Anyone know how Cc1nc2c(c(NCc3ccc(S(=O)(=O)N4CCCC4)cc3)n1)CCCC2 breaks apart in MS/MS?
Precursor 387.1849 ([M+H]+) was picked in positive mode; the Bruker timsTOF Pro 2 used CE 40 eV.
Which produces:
# abundant
253.1580; 387.1857
# less abundant
160.1125; 252.1498; 268.1448
# low abundance
162.1031; 318.1274
